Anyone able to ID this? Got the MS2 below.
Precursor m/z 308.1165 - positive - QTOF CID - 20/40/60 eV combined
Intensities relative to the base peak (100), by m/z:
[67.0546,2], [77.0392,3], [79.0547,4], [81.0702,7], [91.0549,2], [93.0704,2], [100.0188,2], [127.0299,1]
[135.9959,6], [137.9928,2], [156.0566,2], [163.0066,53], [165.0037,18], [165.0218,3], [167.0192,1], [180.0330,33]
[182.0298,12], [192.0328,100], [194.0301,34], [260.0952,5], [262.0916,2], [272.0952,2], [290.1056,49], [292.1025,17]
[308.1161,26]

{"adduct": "[M+H]+", "neutral_losses": "H2O (water) to 290.1056", "formula": "C15H18ClN3O2", "smiles": "OC1(CCNc2ccc3cc(Cl)cnc3n2)CCOCC1"}
